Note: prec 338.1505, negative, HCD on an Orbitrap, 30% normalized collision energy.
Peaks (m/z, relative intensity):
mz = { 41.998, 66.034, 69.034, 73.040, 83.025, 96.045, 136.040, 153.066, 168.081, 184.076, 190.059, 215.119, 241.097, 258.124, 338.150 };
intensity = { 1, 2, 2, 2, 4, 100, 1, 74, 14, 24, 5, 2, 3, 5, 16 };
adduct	[M-H]-
precursor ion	C19H20N3O3-
formula	C19H21N3O3
groups	amide, benzene ring, indole, furan
smiles	O=C(CCCc1c[nH]c2ccccc12)NCC(=O)NCc1ccco1
name	N-({[(furan-2-yl)methyl]carbamoyl}methyl)-4-(1H-indol-3-yl)butanamide
